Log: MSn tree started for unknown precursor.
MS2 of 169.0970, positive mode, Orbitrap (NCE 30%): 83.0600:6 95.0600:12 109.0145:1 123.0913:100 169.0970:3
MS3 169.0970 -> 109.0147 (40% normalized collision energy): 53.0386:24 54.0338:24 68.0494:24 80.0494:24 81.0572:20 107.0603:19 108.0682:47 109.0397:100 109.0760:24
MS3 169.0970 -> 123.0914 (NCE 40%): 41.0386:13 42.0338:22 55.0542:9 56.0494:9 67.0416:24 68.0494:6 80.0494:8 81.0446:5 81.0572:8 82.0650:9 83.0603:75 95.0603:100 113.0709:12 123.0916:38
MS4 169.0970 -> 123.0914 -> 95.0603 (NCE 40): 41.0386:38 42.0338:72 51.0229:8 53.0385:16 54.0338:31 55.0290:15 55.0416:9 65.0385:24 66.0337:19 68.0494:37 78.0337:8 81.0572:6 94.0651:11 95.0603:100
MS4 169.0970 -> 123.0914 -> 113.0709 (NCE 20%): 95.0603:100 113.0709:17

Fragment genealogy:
C8H13N2O2+ -(CH2O2)-> C7H11N2+ -(C2H4)-> C5H7N2+
- PRECURSOR_TYPE: [M+H]+
- Identify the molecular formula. C8H12N2O2
- Proposed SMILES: c1(C)ccn(C(CC)C(=O)O)n1
